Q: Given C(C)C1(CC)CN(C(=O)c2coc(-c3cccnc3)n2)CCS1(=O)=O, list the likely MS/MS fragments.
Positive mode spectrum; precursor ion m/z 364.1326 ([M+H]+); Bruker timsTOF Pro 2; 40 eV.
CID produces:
m/e | height (%) | ion
--- | --- | ---
79.043 | 22 | C5H5N+
146.048 | 13 | C8H6N2O+
147.056 | 20 | C8H7N2O+
173.036 | 50 | C9H5N2O2+
191.046 | 12 | 
202.062 | 43 | C10H8N3O2+
216.077 | 28 | C11H10N3O2+
270.125 | 30 | C15H16N3O2+
272.141 | 13 | C15H18N3O2+
284.141 | 16 | C16H18N3O2+
300.172 | 56 | C17H22N3O2+
364.134 | 100 | C17H22N3O4S+
CCS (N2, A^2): 197.1
